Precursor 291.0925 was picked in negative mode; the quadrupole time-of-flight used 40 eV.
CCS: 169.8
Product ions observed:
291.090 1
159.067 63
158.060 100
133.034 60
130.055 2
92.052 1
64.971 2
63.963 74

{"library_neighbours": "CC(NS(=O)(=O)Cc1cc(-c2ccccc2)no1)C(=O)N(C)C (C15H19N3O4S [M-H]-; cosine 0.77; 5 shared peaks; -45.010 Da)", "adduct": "[M-H]-", "formula": "C13H16N4O2S", "precursor_ion": "C13H15N4O2S-", "groups": "sulfonamide, pyridine, pyrazole", "smiles": "O=S(=O)(CCC1CC1)Nc1cc(-c2ccncc2)n[nH]1"}
